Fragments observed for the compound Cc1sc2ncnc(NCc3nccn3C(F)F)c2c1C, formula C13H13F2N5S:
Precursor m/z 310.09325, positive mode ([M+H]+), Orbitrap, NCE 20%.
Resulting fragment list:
mz,intensity
119.04146,7
131.04137,40
192.05885,23
310.09283,100
